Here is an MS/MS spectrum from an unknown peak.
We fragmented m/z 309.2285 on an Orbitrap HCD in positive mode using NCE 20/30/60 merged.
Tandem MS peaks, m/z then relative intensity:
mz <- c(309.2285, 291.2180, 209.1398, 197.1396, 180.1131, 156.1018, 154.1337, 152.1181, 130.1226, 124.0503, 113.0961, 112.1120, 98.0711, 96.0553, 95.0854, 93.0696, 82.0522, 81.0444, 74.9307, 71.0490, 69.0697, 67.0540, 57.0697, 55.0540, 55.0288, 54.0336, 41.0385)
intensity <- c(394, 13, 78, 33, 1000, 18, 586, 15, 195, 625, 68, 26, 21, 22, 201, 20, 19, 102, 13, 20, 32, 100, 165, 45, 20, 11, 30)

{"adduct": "[M+H]+", "formula": "C16H28N4O2", "smiles": "C1C(CNC(=O)Nc2cnn(CCCC)c2C)CCOC1C"}
